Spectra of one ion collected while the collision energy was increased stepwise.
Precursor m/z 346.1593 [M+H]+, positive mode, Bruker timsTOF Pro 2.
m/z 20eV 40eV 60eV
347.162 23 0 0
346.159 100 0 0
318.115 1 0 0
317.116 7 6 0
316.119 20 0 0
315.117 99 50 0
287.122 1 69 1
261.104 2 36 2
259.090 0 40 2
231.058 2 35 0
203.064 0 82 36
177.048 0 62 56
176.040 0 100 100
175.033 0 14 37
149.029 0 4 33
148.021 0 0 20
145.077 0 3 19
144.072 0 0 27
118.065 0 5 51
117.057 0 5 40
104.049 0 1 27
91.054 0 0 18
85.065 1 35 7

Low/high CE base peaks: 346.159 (C18H24N3O2S+) / 176.040 (C9H8N2S+).
Which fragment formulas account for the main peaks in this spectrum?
315.117 C17H19N2O2S+; 287.122 C16H19N2OS+; 259.090 C14H15N2OS+; 231.058 C12H11N2OS+; 203.064 C11H11N2S+; 177.048 C9H9N2S+; 176.040 C9H8N2S+; 175.033 C9H7N2S+
What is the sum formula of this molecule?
C18H23N3O2S
Structure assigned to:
N-methyl-2-({1-[(oxolan-2-yl)methyl]-5-phenyl-1H-imidazol-2-yl}sulfanyl)propanamide
SMILES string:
CNC(=O)C(C)Sc1ncc(-c2ccccc2)n1CC1CCCO1
